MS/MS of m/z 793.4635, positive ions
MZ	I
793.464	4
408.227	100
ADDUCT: [2M+Na]+
NEUTRAL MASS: 385.2365
FORMULA: C22H31N3O3
PRECURSOR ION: C44H62N6NaO6+
FRAGMENTS: 408.227 C22H31N3NaO3+
INSTRUMENT: Bruker timsTOF Pro 2
COLLISION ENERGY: 20 eV
CCS: 281.6
